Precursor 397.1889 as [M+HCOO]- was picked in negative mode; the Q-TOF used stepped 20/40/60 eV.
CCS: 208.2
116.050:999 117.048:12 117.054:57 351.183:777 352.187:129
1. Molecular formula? C20H24N4O2
2. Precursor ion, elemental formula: C21H25N4O4-
3. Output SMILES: c1(C2OCCC2CNC(=O)Cc2ccc(C#N)cc2)c(C)nn(C)c1C
4. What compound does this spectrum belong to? 2-(4-cyanophenyl)-N-{[(2S,3R)-2-(1,3,5-trimethyl-1H-pyrazol-4-yl)oxolan-3-yl]methyl}acetamide
